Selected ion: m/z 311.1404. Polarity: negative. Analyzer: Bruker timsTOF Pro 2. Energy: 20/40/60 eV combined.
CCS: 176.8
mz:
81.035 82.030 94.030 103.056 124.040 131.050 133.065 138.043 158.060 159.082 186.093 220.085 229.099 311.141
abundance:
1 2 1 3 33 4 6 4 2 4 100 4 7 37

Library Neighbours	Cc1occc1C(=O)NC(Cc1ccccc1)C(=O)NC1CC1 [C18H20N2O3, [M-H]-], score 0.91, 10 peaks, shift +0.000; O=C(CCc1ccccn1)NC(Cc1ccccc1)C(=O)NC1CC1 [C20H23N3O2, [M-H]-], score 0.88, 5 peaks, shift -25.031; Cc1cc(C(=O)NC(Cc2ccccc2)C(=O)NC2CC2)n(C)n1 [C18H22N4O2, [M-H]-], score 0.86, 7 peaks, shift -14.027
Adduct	[M-H]-
Candidate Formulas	C10H22ClFN6O2 (0.0 ppm), C18H20N2O3 (+0.9 ppm), C15H27ClF2S (-4.3 ppm); 37 CHNOPSFCl formulas within 10 ppm
Formula	C18H20N2O3
Fragments	229.099 C13H13N2O2-, 220.085 C11H12N2O3-, 186.093 C12H12NO-, 159.082 C11H11O-, 138.043 C6H6N2O2-, 133.065 C9H9O-, 131.050 C9H7O-, 124.040 C6H6NO2-
Groups	amide; benzene ring; furan
Name	N-cyclopropyl-2-[(3-methylfuran-2-yl)formamido]-3-phenylpropanamide
Smiles	Cc1ccoc1C(=O)NC(Cc1ccccc1)C(=O)NC1CC1
